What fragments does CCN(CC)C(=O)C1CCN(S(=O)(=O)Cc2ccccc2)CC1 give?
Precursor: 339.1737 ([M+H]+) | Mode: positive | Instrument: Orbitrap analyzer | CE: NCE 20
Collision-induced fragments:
strong (>30%): 91.054 [C7H7+] 112.021 [C5H6NS+] 213.105 [C10H17N2OS+] 275.212
medium (5-30%): 183.149 [C10H19N2O+] 202.122 231.116 [C10H19N2O2S+] 339.173 [C17H27N2O3S+]
weak (<5%): 74.096 [C4H12N+] 80.049 [C5H6N+] 102.091 [C5H12NO+]
